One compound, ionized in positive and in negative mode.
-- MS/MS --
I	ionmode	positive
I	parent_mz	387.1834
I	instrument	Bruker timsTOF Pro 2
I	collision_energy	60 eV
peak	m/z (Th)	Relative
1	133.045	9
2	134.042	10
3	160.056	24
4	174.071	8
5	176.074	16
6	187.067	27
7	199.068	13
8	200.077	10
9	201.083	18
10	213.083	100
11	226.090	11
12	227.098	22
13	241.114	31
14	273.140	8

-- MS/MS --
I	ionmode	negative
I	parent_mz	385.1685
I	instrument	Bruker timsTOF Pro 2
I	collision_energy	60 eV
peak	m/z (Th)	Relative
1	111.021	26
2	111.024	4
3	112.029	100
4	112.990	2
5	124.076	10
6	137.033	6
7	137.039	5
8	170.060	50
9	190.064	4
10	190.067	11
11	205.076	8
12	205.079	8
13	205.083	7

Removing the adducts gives 386.1761 from 387.1834 as [M+H]+; 386.1758 from 385.1685 as [M-H]-.
Top-ranked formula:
C20H23FN4O3
Q: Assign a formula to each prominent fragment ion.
from the [M-H]- precursor, 205.079 C11H10FN2O-; 190.067 C11H9FNO-; 170.060 C11H8NO-; 124.076 C7H10NO-; 111.021 C4H3N2O2-
Compound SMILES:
N1C(=O)NC(C)(C2CCN(c3cc(COC)nc4ccc(F)cc34)CC2)C1=O
What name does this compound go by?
5-{1-[6-fluoro-2-(methoxymethyl)quinolin-4-yl]piperidin-4-yl}-5-methylimidazolidine-2,4-dione
